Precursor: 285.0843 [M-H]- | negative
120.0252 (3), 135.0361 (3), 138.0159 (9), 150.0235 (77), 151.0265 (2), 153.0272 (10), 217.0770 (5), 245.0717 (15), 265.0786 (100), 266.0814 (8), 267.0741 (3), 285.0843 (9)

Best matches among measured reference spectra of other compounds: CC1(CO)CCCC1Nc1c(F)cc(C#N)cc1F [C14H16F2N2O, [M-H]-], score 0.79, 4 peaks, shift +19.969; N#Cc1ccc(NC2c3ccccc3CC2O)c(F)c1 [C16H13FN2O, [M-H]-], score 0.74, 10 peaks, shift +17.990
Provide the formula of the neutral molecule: C16H12F2N2O
Fragmentation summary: 265.0786 C16H10FN2O-; 245.0717 C16H9N2O-; 217.0770 C15H9N2-; 153.0272 C7H3F2N2-; 138.0159 C7H2F2N-; 135.0361 C7H4FN2-
Notes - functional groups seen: alcohol, aniline nitrogen, nitrile, benzene ring, aryl fluoride
Translate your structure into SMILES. N#Cc1cc(F)c(NC2c3ccccc3CC2O)c(F)c1
Compound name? 3,5-difluoro-4-{[(1R,2S)-2-hydroxy-2,3-dihydro-1H-inden-1-yl]amino}benzonitrile
Instrument: Bruker timsTOF Pro 2
Collision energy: 20 eV
CCS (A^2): 161.9
